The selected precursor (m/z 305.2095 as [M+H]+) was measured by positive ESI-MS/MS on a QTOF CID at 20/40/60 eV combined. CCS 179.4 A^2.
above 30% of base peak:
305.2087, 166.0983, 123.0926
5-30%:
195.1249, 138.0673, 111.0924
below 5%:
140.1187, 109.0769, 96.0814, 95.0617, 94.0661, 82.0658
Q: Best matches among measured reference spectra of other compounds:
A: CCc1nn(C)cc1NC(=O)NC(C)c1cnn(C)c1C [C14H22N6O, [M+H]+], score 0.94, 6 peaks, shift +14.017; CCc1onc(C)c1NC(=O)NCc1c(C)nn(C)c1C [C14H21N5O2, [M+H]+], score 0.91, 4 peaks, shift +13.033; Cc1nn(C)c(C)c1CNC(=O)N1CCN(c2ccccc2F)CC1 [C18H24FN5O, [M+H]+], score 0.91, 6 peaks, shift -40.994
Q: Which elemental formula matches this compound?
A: C15H24N6O
Q: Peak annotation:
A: 195.1249 C9H15N4O+; 166.0983 C8H12N3O+; 140.1187 C7H14N3+; 138.0673 C6H8N3O+; 123.0926 C7H11N2+; 111.0924 C6H11N2+
Q: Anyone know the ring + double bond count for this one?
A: 7
Q: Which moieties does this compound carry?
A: urea; pyrazole
Q: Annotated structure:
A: CCn1nc(C)c(NC(=O)NCc2c(C)nn(C)c2C)c1C
